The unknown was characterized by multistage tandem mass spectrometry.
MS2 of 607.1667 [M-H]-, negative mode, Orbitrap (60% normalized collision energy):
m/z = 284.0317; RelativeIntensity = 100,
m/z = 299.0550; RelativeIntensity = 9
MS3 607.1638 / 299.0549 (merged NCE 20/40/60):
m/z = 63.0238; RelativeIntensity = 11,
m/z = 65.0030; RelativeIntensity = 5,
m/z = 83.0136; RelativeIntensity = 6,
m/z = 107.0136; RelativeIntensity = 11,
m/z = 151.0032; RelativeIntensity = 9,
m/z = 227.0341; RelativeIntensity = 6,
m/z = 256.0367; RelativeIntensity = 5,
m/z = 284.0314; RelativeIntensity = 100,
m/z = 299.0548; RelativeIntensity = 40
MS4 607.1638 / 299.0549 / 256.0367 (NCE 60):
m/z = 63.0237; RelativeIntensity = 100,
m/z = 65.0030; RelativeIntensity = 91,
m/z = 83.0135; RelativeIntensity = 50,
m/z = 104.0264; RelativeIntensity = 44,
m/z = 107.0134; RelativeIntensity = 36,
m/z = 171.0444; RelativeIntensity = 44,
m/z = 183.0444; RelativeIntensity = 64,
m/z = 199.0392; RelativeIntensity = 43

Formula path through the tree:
C28H31O15-, minus C12H20O9 gives C16H11O6-, minus C2H3O gives C14H8O5-
1. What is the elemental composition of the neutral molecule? C28H32O15
2. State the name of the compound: diosmin
3. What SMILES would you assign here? COc1ccc(-c2cc(=O)c3c(O)cc(OC4OC(COC5OC(C)C(O)C(O)C5O)C(O)C(O)C4O)cc3o2)cc1O
